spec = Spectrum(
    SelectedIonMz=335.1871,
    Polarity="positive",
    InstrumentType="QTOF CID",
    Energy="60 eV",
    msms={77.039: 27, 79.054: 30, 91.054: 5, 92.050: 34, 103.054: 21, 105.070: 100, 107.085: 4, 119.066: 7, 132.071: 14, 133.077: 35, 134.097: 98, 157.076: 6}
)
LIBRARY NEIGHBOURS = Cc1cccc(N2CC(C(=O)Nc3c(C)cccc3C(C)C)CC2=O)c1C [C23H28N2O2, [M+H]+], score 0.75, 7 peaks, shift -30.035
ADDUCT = [M+H]+
NEUTRAL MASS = 334.1794
CANDIDATE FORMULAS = C12H24ClFN8 (+0.5 ppm), C20H22N4O (+1.4 ppm), C15H22F4N4 (+5.3 ppm), C14H24F2N4O3 (-5.5 ppm), C14H27ClN4O3 (+7.9 ppm); 33 CHNOPSFCl formulas within 10 ppm
FORMULA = C20H22N4O
DIAGNOSTIC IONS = 77.039 = phenyl
GROUPS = amide; aniline nitrogen; benzene ring; pyrazole
SMILES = c1cccc(NC(=O)CNc2c(C)cccc2C)c1-n1nccc1C
